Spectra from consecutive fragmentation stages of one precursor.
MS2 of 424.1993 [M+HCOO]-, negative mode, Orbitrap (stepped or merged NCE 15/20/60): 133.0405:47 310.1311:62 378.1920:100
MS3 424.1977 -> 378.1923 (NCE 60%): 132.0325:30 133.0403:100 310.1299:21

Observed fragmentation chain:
C22H26N5O4- -(CH2O2)-> C21H24N5O2-
1. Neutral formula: C21H25N5O2
2. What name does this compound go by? 1-cyclopentyl-N-{[2-(dimethylamino)pyridin-4-yl]methyl}-2-oxo-2,3-dihydro-1H-1,3-benzodiazole-5-carboxamide
3. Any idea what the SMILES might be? CN(C)c1cc(CNC(=O)c2ccc3c(c2)[nH]c(=O)n3C2CCCC2)ccn1
